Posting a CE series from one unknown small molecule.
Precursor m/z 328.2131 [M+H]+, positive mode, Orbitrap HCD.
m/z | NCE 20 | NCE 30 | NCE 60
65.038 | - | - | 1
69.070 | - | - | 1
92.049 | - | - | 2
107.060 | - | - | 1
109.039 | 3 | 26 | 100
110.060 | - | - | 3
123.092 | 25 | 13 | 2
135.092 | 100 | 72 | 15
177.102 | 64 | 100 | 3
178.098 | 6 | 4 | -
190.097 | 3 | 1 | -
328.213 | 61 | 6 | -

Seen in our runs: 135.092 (C8H11N2+) tops the low-energy scan, 109.039 (C5H5N2O+) tops the high-energy scan.
1. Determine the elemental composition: C18H25N5O
2. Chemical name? 1-cyclopentyl-N-{[3-(dimethylamino)pyridin-2-yl]methyl}-5-methyl-1H-pyrazole-4-carboxamide
3. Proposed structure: C(NC(=O)c1cnn(C2CCCC2)c1C)c1ncccc1N(C)C
